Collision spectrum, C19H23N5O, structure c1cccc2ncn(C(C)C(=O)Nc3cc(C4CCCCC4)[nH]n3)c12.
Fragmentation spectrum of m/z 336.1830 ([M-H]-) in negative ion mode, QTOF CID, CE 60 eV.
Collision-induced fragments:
mz,Relative,ion
117.0458,1.00,C7H5N2-
121.0283,0.02,C5H3N3O-
164.1196,0.13,C9H14N3-
190.0988,0.21,C10H12N3O-
